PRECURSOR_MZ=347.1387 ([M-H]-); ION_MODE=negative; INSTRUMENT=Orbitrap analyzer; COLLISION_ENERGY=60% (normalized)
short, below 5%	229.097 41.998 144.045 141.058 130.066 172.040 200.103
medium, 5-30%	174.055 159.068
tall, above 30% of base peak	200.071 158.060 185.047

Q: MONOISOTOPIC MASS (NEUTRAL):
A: 348.1474
Q: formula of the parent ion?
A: C21H19N2O3-
Q: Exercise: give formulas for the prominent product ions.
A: 200.071 C12H10NO2-, 185.047 C11H7NO2-, 174.055 C10H8NO2-, 159.068 C10H9NO-, 158.060 C10H8NO-
Q: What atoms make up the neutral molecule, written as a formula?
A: C21H20N2O3
Q: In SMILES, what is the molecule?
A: COC(=O)c1ccc2[nH]c3c(c2c1)CCN(C(=O)Cc1ccccc1)C3
